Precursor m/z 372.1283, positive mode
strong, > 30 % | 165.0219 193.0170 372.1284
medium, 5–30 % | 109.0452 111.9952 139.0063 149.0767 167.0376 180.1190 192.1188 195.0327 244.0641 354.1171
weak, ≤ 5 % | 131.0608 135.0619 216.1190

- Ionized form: [M+H]+
- Formula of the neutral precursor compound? C20H19ClFN3O
- State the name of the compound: 7-chloro-2-({3-[(4-fluorophenyl)methyl]pyrrolidin-1-yl}methyl)-4H-pyrido[1,2-a]pyrimidin-4-one
- Any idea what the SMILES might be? O=c1cc(CN2CCC(Cc3ccc(F)cc3)C2)nc2ccc(Cl)cn12
- MS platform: Bruker timsTOF Pro 2
- Collision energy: 20/40/60 eV combined
- Collision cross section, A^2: 185.4
